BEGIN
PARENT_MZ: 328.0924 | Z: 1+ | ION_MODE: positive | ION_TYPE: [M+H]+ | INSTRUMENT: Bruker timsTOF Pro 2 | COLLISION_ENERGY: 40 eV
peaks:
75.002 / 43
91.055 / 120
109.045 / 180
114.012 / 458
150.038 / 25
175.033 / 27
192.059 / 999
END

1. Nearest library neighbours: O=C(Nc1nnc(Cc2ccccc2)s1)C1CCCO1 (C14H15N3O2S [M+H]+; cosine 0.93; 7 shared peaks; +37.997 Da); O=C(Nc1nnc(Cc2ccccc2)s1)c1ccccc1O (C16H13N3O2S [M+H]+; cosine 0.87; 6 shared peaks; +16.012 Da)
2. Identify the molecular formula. C17H14FN3OS
3. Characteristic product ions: 109.045 = fluorobenzyl, 91.055 = benzyl/tropylium
4. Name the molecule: N-(5-benzyl-1,3,4-thiadiazol-2-yl)-2-(3-fluorophenyl)acetamide
5. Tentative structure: O=C(Cc1cccc(F)c1)Nc1nnc(Cc2ccccc2)s1
